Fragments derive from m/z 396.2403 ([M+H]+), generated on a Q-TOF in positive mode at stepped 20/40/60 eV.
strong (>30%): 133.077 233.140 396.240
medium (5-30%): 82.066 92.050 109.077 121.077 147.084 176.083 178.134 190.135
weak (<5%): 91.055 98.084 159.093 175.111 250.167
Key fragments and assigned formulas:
233.140 C12H17N4O+, 190.135 C11H16N3+, 176.083 C9H10N3O+, 133.077 C8H9N2+, 121.077 C7H9N2+
Hallmark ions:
91.055 = benzyl/tropylium
Which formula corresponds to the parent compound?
C22H29N5O2
Substructures:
methoxy, tertiary amine, aniline nitrogen, urea, benzene ring, pyridine, piperazine
Structure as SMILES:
COc1cccc2c1CCC2NC(=O)NCc1cccnc1N1CCN(C)CC1
Proposed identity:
3-(4-methoxy-2,3-dihydro-1H-inden-1-yl)-1-{[2-(4-methylpiperazin-1-yl)pyridin-3-yl]methyl}urea
